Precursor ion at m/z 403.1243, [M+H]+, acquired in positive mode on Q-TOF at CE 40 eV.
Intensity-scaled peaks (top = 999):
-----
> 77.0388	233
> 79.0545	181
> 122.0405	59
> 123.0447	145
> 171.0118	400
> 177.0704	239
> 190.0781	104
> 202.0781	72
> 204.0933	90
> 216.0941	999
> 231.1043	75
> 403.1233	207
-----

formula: C19H19FN4O3S
smiles: c1cc(F)ccc1-c1nnc2n1CC(NS(=O)(=O)c1ccccc1OC)CC2
